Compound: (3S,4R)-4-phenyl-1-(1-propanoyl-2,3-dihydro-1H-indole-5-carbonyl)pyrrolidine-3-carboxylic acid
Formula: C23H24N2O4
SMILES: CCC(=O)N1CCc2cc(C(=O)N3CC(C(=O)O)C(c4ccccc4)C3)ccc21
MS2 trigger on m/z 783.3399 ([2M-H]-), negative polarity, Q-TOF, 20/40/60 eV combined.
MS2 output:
+++ above 30% of base peak: 391.1660 [C23H23N2O4-]. ++ 5-30%: 117.0705 [C9H9-] / 217.0979 [C12H13N2O2-]. + below 5%: 347.1759 [C22H23N2O2-] / 783.3364.
Ion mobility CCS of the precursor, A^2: 277.5
